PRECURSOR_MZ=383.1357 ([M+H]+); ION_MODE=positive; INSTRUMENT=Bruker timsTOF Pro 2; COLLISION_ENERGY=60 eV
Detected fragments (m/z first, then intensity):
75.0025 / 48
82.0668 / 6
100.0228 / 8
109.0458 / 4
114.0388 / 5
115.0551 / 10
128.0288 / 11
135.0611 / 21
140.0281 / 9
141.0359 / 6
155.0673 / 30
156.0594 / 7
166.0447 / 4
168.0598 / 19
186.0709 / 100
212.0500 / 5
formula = C17H20F2N4O2S
smiles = C(C)(F)(F)c1cccc(CNC(=O)Nc2nnc(C3CCOCC3)s2)c1
name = 1-{[3-(1,1-difluoroethyl)phenyl]methyl}-3-[5-(oxan-4-yl)-1,3,4-thiadiazol-2-yl]urea
